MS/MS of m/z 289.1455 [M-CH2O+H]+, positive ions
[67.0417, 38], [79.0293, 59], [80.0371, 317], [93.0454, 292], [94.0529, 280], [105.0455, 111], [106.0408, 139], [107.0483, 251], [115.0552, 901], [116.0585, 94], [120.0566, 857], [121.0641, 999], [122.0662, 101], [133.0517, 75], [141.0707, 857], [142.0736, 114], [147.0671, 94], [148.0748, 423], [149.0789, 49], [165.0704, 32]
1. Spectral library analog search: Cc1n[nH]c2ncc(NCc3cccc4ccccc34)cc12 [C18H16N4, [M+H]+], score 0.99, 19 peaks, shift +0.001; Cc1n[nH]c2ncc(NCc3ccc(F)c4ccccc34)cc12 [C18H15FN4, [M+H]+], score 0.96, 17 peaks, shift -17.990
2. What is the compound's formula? C16H19FN4O2
3. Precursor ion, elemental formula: C15H18FN4O+
4. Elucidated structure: O=C(CCc1nnc[nH]1)NCC1CCOC1c1ccc(F)cc1
5. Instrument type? Bruker timsTOF Pro 2
6. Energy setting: 60 eV
7. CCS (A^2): 172.0
